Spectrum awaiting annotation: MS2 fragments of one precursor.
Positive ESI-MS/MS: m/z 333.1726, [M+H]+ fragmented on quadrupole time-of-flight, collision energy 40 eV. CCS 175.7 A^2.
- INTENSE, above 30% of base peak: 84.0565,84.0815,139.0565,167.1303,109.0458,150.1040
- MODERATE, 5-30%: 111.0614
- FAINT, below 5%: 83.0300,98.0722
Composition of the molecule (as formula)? C17H21FN4O2. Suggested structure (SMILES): C1CCCN(C(=O)Cc2cc(F)ccc2OC)C1c1n[nH]c(C)n1.
